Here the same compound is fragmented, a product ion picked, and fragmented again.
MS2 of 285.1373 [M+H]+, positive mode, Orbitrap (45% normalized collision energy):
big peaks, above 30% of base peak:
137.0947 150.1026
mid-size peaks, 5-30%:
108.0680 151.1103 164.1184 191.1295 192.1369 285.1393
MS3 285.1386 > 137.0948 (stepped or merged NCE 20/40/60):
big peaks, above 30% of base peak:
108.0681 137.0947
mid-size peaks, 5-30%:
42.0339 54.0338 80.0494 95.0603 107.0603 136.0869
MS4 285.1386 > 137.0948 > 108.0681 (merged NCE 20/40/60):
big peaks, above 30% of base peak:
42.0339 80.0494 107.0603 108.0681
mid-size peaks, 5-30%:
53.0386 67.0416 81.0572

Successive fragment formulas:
C12H21N4O2S+ -(C5H10NO2S)-> C7H11N3+ -(CH3N)-> C6H8N2+
Q: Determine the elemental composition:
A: C12H20N4O2S
Q: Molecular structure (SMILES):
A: Cc1nc(C)cc(N2CCN(S(=O)(=O)CC)CC2)n1
